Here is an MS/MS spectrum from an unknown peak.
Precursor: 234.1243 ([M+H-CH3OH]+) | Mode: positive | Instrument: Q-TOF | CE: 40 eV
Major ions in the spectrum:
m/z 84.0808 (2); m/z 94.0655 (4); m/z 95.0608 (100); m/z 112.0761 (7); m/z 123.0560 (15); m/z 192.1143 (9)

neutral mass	265.1426
precursor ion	C12H16N3O2+
fragments	192.1143 C10H14N3O+; 123.0560 C6H7N2O+; 112.0761 C6H10NO+; 95.0608 C5H7N2+; 94.0655 C6H8N+
diagnostic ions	84.0808 = tetrahydropyridinium (piperidine type)
formula	C13H19N3O3
rdbe	6
groups	amide, alcohol, methoxy, piperidine, pyrazole
smiles	COC(C(=O)N1CCC2CC2(O)C1)c1cnn(C)c1
